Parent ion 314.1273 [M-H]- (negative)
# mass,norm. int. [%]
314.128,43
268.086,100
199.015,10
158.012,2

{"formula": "C14H22ClN3O3", "precursor_ion": "C14H21ClN3O3-", "groups": "alcohol, methoxy, pyrimidine, aryl chloride", "smiles": "CCOC1CC(O)(CNc2nc(OC)ncc2Cl)C1(C)C", "instrument": "Bruker timsTOF Pro 2", "collision_energy": "20 eV", "ccs": "177.0"}
